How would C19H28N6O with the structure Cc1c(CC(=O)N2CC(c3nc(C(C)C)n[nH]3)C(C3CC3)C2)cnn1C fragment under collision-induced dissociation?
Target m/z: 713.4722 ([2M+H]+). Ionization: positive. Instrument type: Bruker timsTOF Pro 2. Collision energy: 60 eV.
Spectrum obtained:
109.075 3
109.080 8
112.085 3
178.133 3
192.150 13
221.176 69
222.174 2
337.212 3
357.241 100
